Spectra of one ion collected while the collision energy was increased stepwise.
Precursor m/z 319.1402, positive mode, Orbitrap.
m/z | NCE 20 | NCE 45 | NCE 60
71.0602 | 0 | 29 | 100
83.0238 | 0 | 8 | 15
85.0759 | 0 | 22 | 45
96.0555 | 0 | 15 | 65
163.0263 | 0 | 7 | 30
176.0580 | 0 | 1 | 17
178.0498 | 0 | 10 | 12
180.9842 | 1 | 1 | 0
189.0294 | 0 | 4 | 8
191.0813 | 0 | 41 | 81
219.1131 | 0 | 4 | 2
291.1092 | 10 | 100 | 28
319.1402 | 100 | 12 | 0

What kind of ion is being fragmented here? [M+H]+
What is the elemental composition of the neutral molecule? C15H18N4O4
Which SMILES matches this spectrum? c1cc(Oc2nc(OC)nc(N(C)C)n2)ccc1C(=O)OCC
